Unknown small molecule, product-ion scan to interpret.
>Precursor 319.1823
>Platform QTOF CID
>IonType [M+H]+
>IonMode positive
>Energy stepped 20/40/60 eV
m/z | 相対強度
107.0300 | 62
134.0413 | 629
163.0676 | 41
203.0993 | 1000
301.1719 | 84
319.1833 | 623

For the [M+H]+ case the neutral comes to 319.1823 - 1.0073 = 318.1750 Da.
Searched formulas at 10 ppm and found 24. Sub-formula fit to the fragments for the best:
C19H27O2P +0.5 ppm, 62%
C18H23FN2O2 +2.1 ppm, 100%
C8H21F3N8O2 +3.4 ppm, 60%
C11H20F2N8O +6.9 ppm, 63%
C13H26N4O3S +7.7 ppm, 97%
The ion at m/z 107.0300 discriminates the candidates: C18H23FN2O2 gives C7H4F+, while C13H26N4O3S offers no subformula.
The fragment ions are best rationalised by C18H23FN2O2 (delta +2.1 ppm, RDBE 8).
Given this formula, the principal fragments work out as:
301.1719 C18H22FN2O+, loss of water (H2O)
203.0993 C12H12FN2+, loss of C6H12O2
163.0676 C9H8FN2+, loss of C9H16O2
134.0413 C8H5FN+, loss of C10H19NO2
107.0300 C7H4F+, loss of C11H20N2O2
Rough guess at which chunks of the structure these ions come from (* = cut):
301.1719 *C1(C)CCOCC1C1CCCN1Cc1cc(F)ccc1C#N
203.0993 *C1CCCN1Cc1cc(F)ccc1C#N
163.0676 *CN(*)Cc1cc(F)ccc1C#N
134.0413 *Cc1cc(F)ccc1C#N
So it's C1(C2CCCN2Cc2cc(F)ccc2C#N)COCCC1(C)O, which fits C18H23FN2O2.
